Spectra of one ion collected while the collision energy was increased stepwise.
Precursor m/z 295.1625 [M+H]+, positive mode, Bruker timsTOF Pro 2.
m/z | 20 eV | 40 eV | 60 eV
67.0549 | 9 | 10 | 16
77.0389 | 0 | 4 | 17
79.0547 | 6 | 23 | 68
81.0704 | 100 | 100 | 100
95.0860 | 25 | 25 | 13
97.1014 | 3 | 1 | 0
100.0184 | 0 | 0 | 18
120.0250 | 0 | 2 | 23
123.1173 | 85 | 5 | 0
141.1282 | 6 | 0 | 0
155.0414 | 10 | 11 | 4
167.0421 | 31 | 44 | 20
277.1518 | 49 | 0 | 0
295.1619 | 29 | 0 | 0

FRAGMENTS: 277.1518 C16H19F2N2+; 167.0421 C8H5F2N2+; 155.0414 C7H5F2N2+; 123.1173 C9H15+; 100.0184 C7H2N+; 95.0860 C7H11+; 81.0704 C6H9+; 79.0547 C6H7+
FORMULA: C16H20F2N2O
SMILES: N#Cc1cc(F)c(NCC2(CCO)CCCCC2)c(F)c1
